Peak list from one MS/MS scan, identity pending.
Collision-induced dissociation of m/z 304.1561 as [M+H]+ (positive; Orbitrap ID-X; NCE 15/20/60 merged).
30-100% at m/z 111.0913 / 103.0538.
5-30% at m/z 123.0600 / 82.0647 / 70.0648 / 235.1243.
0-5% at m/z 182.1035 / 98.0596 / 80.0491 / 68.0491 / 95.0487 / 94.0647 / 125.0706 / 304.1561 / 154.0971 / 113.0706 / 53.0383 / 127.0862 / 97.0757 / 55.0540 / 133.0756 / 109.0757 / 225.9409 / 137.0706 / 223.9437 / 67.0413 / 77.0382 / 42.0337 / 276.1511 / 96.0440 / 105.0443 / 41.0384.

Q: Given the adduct [M+H]+, what is the neutral mass? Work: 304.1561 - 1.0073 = 303.1488 Da.
Accurate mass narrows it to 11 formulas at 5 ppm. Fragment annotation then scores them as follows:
C15H18FN5O -2.4 ppm, 99%
C10H21N7O2S +3.6 ppm, 86%
C17H22ClN3 -4.6 ppm, 80%
Result: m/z 123.0600 explained (C8H8F+, C15H18FN5O); not explained (C10H21N7O2S).
C15H18FN5O is favoured by the fragmentation data (-2.4 ppm; RDBE 9).
Peak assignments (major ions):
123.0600 C8H8F+, loss of C7H11N5O
111.0913 C6H11N2+, loss of C9H8FN3O
103.0538 C8H7+, loss of C7H12FN5O
82.0647 C5H8N+, loss of C10H11FN4O
70.0648 C4H8N+, loss of C11H11FN4O
Identified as c1(C(C)NC(=O)C2CCNc3c2nnn3C)ccc(F)cc1 (molecular formula C15H18FN5O).
